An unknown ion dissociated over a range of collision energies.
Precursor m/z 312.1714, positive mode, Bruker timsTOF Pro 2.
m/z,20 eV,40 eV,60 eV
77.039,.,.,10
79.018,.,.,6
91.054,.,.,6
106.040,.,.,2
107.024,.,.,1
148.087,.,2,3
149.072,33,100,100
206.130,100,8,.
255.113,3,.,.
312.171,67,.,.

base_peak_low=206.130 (C11H16N3O+); base_peak_high=149.072 (C8H9N2O+)
{"adduct": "[M+H]+", "formula": "C18H21N3O2", "smiles": "CC1CN(C(=O)c2cc3n(n2)CCCC3)Cc2ccccc2O1"}
